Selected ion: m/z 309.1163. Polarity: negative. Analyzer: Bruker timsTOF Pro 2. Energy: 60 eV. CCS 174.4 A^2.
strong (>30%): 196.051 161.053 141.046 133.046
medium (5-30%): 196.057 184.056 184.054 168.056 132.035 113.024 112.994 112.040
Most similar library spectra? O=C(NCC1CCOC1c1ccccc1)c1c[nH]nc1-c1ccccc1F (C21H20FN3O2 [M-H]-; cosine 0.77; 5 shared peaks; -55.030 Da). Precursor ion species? [M-H]-. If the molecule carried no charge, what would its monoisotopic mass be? 310.1230. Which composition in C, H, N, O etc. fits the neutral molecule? C17H15FN4O. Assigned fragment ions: 196.051 C11H6N3O-, 161.053 C9H6FN2-, 141.046 C9H5N2-. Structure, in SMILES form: O=C(NCCc1cccnc1)c1c[nH]nc1-c1ccccc1F.
